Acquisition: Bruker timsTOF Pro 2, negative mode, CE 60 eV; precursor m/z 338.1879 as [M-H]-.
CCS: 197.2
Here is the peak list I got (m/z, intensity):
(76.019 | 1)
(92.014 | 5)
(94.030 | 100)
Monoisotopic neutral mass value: 339.1947. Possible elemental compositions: C12H27ClFN7O (+0.6 ppm), C20H25N3O2 (+1.5 ppm), C16H21N9 (+9.4 ppm); 30 CHNOPSFCl formulas within 10 ppm. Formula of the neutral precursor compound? C20H25N3O2. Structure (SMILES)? Cc1ccc(CN2CCC(CNC(=O)c3cccc(=O)[nH]3)CC2)cc1.
